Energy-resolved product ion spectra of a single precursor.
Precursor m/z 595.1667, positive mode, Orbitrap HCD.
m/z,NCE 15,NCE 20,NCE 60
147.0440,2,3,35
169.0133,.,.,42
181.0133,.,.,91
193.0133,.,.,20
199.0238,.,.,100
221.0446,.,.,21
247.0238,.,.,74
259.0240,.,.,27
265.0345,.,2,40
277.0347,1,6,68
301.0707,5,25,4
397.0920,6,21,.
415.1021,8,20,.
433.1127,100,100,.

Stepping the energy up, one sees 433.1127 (C21H21O10+) lose its lead to 199.0238 (C8H7O6+).
ADDUCT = [M+H-H2O]+
FRAGMENTS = 433.1127 C21H21O10+, 415.1021 C21H19O9+, 397.0920 C21H17O8+, 301.0707 C16H13O6+, 277.0347 C13H9O7+, 265.0345 C12H9O7+, 199.0238 C8H7O6+, 193.0133 C9H5O5+
FORMULA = C27H32O16
CLASS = Carbohydrates and carbohydrate conjugates
SMILES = O=C1C(=C(O)C=Cc2ccc(O)cc2)C(O)=C(C2OC(CO)C(O)C(O)C2O)C(=O)C1(O)C1OC(CO)C(O)C(O)C1O
NAME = Hydroxysafflor Yellow A
